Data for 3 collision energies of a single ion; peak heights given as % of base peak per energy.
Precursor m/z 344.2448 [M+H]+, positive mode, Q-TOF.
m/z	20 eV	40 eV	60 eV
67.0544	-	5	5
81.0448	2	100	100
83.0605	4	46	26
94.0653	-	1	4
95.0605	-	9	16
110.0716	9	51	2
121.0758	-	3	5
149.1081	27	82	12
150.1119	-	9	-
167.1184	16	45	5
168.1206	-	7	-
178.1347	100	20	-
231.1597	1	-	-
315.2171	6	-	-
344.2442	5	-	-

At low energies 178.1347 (C10H16N3+) dominates the spectrum; 81.0448 (C4H5N2+) does so at high energies.
1. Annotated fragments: 178.1347 C10H16N3+, 167.1184 C9H15N2O+, 149.1081 C9H13N2+, 110.0716 C5H8N3+, 95.0605 C5H7N2+, 83.0605 C4H7N2+, 81.0448 C4H5N2+
2. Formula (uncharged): C19H29N5O
3. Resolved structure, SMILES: Cn1cc(C2OCCCC2CNCc2ccnn2C2CCCC2)cn1
